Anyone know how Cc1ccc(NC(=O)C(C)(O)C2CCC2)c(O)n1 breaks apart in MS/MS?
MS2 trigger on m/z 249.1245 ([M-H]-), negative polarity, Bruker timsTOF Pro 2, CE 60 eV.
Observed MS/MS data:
78.035 = 5
108.033 = 13
121.041 = 6
122.048 = 17
123.056 = 100
